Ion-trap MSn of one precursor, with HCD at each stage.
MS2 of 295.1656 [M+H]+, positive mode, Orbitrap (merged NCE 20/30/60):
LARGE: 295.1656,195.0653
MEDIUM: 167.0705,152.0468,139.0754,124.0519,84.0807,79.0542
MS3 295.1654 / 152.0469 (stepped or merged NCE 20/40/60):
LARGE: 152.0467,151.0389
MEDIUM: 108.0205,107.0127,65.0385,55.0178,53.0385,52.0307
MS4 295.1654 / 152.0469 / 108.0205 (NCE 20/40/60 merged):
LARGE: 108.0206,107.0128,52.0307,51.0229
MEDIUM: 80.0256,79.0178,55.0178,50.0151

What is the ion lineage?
C15H23N2O4+, minus C7H15N2O gives C8H8O3+, minus C2H4O gives C6H4O2+
Formula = C15H22N2O4
Smiles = COc1cc(C(=O)NC2CCCNC2)cc(OC)c1OC
Name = troxipide
